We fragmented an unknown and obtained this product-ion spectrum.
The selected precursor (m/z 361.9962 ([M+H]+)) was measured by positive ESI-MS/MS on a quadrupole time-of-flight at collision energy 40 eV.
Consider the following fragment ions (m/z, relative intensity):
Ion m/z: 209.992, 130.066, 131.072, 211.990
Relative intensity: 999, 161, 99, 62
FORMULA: C15H12BrN3OS
SMILES: Brc1ccc2c(c1)N(Cc1nnc(-c3cccs3)o1)CC2
